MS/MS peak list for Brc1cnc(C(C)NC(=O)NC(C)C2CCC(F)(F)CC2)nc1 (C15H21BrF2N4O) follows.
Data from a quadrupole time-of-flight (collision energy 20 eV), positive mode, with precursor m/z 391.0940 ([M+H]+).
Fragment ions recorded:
SMALL PEAKS, up to 5%: 391.093 [C15H22BrF2N4O+]. MID-SIZE PEAKS, 5 to 30%: 227.976 [C7H7BrN3O+] 184.971 [C6H6BrN2+] 164.124 [C8H16F2N+]. BIG PEAKS, over 30%: 201.998 [C6H9BrN3+].
